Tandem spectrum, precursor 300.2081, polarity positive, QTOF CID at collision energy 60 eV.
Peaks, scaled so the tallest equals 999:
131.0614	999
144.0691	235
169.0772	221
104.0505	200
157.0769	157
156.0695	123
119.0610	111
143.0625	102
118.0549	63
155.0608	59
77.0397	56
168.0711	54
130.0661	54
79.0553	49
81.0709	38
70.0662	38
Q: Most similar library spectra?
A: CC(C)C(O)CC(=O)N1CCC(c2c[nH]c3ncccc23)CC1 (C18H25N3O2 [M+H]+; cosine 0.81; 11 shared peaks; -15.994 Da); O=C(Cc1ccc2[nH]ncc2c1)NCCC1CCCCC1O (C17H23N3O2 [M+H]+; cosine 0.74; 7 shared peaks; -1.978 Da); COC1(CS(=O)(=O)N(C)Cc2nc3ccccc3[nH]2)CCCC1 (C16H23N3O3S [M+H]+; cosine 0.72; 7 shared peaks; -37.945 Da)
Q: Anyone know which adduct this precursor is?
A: [M+H]+
Q: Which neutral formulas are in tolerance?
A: C16H30NO2P (-2.0 ppm), C18H25N3O (+3.5 ppm), C12H27F2N3O3 (-4.1 ppm); 11 CHNOPSFCl formulas within 10 ppm
Q: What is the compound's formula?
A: C18H25N3O
Q: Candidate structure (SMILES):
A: C=CCCC(O)CN1CCCC(c2c[nH]c3ncccc23)C1
